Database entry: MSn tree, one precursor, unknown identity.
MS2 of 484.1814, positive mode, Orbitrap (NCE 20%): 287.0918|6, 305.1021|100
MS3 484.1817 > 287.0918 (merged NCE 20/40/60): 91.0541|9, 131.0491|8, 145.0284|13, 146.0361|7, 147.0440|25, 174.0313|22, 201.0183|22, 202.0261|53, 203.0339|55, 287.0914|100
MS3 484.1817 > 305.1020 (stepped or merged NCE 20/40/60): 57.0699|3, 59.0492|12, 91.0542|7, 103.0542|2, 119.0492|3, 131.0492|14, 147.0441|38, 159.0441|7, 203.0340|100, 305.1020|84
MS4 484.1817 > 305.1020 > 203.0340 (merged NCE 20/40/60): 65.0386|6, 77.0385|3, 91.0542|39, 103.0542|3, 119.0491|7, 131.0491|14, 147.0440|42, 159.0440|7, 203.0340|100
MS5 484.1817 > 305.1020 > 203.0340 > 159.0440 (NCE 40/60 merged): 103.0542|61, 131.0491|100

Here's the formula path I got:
C22H30NO11+ -(C6H15NO6)-> C16H15O5+
C22H30NO11+ -(C6H13NO5)-> C16H17O6+ -(C5H10O2)-> C11H7O4+ -(CO2)-> C10H7O2+
adduct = [M+NH4]+
formula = C22H26O11
smiles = CC(C)(OC1OC(CO)C(O)C(O)C1O)C(O)COc1c2ccoc2cc2oc(=O)ccc12
